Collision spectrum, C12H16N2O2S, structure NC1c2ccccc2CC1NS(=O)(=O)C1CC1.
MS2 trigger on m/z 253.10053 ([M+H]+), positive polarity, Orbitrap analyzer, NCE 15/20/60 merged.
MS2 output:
(41.03847,4); (103.05381,84); (130.06485,100); (131.07269,6); (132.08049,2); (146.05985,4); (236.07407,91); (253.10079,2)
